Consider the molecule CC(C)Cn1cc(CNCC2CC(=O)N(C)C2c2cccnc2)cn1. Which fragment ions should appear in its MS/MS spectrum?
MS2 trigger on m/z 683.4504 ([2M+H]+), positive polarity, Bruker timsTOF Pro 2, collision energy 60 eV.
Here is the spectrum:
strong (>30%): 137.1081
medium (5-30%): 81.0450 175.0883
weak (<5%): 138.1170
Collision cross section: 267.5
